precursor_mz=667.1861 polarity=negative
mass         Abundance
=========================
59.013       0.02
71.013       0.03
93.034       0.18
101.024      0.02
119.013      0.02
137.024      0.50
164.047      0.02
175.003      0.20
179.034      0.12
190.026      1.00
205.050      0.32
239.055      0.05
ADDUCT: [M-H]-
FORMULA: C30H36O17
CLASS: Phenylpropanoids and polyketides > Cinnamic acids and derivatives
NP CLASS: Shikimates and Phenylpropanoids; Phenylpropanoids (C6-C3)
SMILES: COc1cc(C=CC(=O)OC2C(O)C(CO)OC2(CO)OC2OC(COC(=O)c3ccc(O)cc3)C(O)C(O)C2O)cc(OC)c1O
NAME: Tenuifoliside B
MAIN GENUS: Polygala
INSTRUMENT: Orbitrap ID-X
COLLISION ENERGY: NCE 60%
